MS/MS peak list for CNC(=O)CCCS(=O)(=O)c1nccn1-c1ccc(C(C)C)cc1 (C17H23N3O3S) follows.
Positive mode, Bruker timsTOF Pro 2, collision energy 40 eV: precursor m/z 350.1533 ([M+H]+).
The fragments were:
100.076 92
171.056 16
171.092 6
172.100 14
187.123 100
233.075 5
255.149 6
CCS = 185.1
